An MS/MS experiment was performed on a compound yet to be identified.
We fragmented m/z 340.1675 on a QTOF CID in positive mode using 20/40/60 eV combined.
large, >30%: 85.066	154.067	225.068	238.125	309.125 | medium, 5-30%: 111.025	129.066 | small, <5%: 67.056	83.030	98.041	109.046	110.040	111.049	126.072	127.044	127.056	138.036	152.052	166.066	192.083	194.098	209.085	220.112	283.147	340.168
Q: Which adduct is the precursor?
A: [M+H]+
Q: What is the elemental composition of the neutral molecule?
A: C16H22FN3O4
Q: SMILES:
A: c1cc(OCC2CCCO2)c(NC(C)C(=O)NC(=O)NC)cc1F
